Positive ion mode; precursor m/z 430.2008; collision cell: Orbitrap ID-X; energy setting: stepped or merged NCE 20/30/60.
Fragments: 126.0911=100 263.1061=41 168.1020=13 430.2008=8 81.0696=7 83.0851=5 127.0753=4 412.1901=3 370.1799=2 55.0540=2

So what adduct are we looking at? [M+H]+
Predicted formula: C22H28ClN5O2
Candidate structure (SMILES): c1(-c2cnn3c2CC(C)(C)C3)cc(NC(=O)C2CCCC(NC(C)=O)C2)ncc1Cl
